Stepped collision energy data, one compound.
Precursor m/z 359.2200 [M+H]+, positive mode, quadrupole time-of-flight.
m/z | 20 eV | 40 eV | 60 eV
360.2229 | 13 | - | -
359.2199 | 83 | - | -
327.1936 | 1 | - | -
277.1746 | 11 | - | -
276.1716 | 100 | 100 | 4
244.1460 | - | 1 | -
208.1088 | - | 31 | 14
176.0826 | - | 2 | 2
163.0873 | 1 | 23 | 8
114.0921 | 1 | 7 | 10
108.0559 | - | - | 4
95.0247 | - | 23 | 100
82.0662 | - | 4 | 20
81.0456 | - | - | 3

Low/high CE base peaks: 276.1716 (C15H22N3O2+) / 95.0247 (C4H3N2O+).
formula: C18H26N6O2
smiles: N1(C(=O)c2ccn(C3CCCC3)n2)CC(OC)CC1Cn1ccc(N)n1
